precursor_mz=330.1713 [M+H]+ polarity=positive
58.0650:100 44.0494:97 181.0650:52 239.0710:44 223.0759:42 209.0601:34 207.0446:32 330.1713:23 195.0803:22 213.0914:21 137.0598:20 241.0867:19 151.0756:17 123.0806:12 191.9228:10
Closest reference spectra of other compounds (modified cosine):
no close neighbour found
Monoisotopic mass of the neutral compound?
329.1627
Write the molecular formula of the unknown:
C19H23NO4
Report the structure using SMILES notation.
COC1=CC2C3Cc4ccc(OC)c(O)c4C2(CCN3C)CC1=O
Name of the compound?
Sinomenine
Instrument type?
Orbitrap ID-X
CE:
NCE 45
